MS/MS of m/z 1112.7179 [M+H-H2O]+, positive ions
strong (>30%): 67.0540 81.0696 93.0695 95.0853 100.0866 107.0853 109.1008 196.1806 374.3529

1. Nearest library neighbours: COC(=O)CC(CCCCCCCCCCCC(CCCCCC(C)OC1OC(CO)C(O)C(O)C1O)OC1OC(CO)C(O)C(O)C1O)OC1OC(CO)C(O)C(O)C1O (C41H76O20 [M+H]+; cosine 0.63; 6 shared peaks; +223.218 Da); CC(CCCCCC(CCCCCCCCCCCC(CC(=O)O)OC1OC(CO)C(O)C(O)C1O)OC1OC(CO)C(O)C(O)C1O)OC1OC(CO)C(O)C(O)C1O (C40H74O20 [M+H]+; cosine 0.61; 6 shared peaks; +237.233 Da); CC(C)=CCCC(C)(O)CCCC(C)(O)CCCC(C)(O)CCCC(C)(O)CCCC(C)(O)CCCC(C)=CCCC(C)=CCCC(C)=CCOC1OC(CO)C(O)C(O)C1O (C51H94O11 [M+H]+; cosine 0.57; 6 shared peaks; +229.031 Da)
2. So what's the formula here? C58H103N3O18
3. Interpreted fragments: 196.1806 C11H22N3+, 100.0866 C4H10N3+
4. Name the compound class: Phenylpropanoids and polyketides / Macrolides and analogues
5. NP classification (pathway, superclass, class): Polyketides / Macrolides / Macrolide lactones
6. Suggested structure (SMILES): C(C)(=CCCCCCNC(N)=NC)CC(C)C1OC(=O)C(C)C(O)C=CC(C)C(O)CC(O)C(C)C(O)CCC(C)C(O)CC2(O)OC(CC(OC(=O)CC(=O)O)CC(O)CC(O)C(C)C(O)C(C)=CCCC1C)CC(O)C2O
7. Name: Guanidylfungin A
8. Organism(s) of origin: Streptomyces hygroscopicus
9. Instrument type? Orbitrap ID-X
10. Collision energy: NCE 60%
